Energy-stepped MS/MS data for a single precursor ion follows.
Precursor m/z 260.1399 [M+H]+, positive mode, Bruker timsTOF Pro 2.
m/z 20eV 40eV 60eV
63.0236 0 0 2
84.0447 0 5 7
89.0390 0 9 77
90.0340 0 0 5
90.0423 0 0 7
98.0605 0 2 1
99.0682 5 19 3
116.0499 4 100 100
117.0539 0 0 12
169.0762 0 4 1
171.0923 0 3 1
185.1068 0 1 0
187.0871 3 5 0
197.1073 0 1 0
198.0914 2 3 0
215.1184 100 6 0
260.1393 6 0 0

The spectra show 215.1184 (C13H15N2O+) as the strongest signal at low energy, with 116.0499 (C8H6N+) taking its place at high energy.
What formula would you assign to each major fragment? 215.1184 C13H15N2O+; 116.0499 C8H6N+; 99.0682 C5H9NO+; 89.0390 C7H5+
Which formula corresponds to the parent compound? C14H17N3O2
Translate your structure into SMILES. CC1OCCN(Cc2ccccc2C#N)C1C(N)=O
